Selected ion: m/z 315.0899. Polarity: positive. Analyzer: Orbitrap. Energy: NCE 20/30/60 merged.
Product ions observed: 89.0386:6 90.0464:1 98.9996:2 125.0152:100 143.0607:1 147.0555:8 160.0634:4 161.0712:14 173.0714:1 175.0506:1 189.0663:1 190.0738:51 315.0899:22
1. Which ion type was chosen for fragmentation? [M+H]+
2. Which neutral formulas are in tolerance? C17H15ClN2O2 (+1.3 ppm), C15H11FN4O3 (+3.5 ppm), C13H13F3N4S (+4.2 ppm), C11H10N10S (+5.0 ppm); 31 CHNOPSFCl formulas within 5 ppm
3. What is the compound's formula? C17H15ClN2O2
4. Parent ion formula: C17H16ClN2O2+
5. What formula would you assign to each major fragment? 190.0738 C10H10N2O2+; 161.0712 C9H9N2O+; 125.0152 C7H6Cl+
6. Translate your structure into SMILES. COc1cc(N)c2nc(OCc3cccc(Cl)c3)ccc2c1
